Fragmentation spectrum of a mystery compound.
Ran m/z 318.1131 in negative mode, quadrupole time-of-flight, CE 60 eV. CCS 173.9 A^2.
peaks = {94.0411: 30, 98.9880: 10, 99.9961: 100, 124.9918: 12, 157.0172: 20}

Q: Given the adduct [M-H]-, what is the neutral mass? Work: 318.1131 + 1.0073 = 319.1204 Da.
Candidate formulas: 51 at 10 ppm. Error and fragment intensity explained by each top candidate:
C10H15F2N7O3 -0.2 ppm, 100%
C12H21N3O5S +0.6 ppm, 100%
C15H18ClN5O +1.2 ppm, 100%
C14H18N5O2P +1.8 ppm, 100%
C13H14FN7O2 +3.4 ppm, 100%
On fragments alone C15H18ClN5O and C10H15F2N7O3 are a draw. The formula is C15H18ClN5O (+1.2 ppm, RDBE 9).
Peak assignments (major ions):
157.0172 C6H6ClN2O-, loss of C9H11N3
124.9918 C5H2ClN2-, loss of C10H15N3O
99.9961 C4H3ClN-, loss of C11H14N4O
98.9880 C4H2ClN-, loss of C11H15N4O
94.0411 C4H4N3-, loss of C11H13ClN2O
Fragment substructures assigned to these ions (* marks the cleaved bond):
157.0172 *N(C)C(=O)c1cc(Cl)c[nH]1
99.9961 *c1cc(Cl)c[nH]1
98.9880 *c1cc(Cl)c[nH]1
94.0411 *N(*)c1cccnn1
The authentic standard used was 4-chloro-N-methyl-N-[1-(pyridazin-3-yl)piperidin-3-yl]-1H-pyrrole-2-carboxamide, C15H18ClN5O, SMILES CN(C(=O)c1cc(Cl)c[nH]1)C1CCCN(c2cccnn2)C1.
